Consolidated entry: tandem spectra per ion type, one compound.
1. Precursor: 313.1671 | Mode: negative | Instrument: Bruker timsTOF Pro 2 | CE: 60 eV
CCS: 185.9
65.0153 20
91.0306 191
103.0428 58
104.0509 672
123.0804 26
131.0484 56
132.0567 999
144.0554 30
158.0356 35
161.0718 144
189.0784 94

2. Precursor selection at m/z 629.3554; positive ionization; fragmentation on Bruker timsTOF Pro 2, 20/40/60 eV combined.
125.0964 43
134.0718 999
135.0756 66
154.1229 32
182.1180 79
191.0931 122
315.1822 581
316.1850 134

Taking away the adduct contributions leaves 314.1744 from 313.1671 as [M-H]-; 314.1741 from 629.3554 as [2M+H]+.
Formula: C17H22N4O2
Fragments: from the [2M+H]+ precursor, 315.1822 C17H23N4O2+, 191.0931 C9H11N4O+, 182.1180 C10H16NO2+, 134.0718 C7H8N3+, 125.0964 C8H13O+
Smiles: O=C(CCC1CCCC1)NCC(=O)Nc1ccc2c[nH]nc2c1
